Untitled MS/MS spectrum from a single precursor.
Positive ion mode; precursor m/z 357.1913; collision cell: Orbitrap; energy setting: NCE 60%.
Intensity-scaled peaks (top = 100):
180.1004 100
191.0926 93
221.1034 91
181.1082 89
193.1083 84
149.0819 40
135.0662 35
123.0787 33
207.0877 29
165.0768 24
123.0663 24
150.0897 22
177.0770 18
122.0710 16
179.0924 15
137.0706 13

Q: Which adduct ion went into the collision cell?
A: [M+H]+
Q: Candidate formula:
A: C19H24N4O3
Q: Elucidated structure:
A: CC(C)c1ccc(OCC(=O)Nc2cc(N3CCOCC3)ncn2)cc1
